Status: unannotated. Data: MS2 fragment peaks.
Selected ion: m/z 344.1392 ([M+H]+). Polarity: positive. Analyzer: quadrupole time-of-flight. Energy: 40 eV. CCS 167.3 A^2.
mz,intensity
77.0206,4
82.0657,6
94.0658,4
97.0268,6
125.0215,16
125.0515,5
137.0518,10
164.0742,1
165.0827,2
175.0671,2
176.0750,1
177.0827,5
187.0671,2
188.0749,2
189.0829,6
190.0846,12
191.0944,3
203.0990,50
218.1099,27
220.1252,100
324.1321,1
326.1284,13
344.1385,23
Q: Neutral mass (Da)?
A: 343.1308
Q: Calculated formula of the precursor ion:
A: C16H18F4N3O+
Q: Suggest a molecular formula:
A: C16H17F4N3O
Q: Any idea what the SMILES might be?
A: O=C(CCC(F)(F)F)N1CCC(c2nc3c(F)cccc3[nH]2)CC1
